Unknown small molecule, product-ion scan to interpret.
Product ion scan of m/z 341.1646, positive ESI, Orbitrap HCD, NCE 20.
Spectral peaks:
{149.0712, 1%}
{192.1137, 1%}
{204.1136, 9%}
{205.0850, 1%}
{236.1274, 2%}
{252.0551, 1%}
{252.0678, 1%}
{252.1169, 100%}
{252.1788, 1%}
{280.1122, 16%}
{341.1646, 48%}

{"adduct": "[M+H]+", "formula": "C15H24N4O3S", "groups": "amide; thioether; imidazole", "smiles": "CON(C)C(=O)C(CCSC)NC(=O)c1cnc2n1CCCC2"}
